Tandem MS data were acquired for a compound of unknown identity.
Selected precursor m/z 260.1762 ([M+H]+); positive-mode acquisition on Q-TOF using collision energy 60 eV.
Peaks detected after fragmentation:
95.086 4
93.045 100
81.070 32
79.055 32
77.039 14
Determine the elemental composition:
C15H21N3O
Give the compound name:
1-(2-methylpyrimidine-4-carbonyl)-decahydroquinoline
Assigned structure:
Cc1nccc(C(=O)N2CCCC3CCCCC32)n1
